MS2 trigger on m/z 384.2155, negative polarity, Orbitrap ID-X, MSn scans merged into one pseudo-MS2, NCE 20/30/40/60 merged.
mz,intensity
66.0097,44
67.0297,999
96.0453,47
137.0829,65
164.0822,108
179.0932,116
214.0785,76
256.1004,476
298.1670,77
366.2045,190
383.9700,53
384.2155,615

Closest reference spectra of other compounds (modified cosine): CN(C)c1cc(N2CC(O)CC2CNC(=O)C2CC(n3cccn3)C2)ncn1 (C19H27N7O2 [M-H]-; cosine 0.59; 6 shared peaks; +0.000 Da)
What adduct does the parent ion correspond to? [M-H]-
Monoisotopic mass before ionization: 385.2226
Formula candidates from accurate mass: C19H27N7O2 (+0.4 ppm), C19H35N3OS2 (+1.6 ppm), C11H31N9O4S (+2.1 ppm); 23 CHNOPSFCl formulas within 5 ppm
So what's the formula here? C19H27N7O2
Peak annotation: 366.2045 C19H24N7O-, 179.0932 C8H11N4O-, 67.0297 C3H3N2-
Which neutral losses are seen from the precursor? H2O (water) to 366.2045
Sum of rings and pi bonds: 10
Structure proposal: CN(C)c1cc(N2CC(O)CC2CNC(=O)C2CC(n3ccnc3)C2)ncn1
